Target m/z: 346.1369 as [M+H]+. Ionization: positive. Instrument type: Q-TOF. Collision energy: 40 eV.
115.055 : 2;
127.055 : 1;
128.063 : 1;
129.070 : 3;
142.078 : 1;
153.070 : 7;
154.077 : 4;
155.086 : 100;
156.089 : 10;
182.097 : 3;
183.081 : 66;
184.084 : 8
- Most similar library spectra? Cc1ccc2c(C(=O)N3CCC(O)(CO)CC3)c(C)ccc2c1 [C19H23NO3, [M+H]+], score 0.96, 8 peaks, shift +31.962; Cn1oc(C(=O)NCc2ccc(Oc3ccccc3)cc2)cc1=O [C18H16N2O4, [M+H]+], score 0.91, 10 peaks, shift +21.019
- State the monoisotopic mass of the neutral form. 345.1289
- Top-ranked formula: C18H17F2N3O2
- Fragmentation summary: 183.081 C13H11O+, 155.086 C12H11+, 153.070 C12H9+
- Structure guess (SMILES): Cc1ccc2c(C(=O)NC(C)c3noc(C(F)F)n3)c(C)ccc2c1
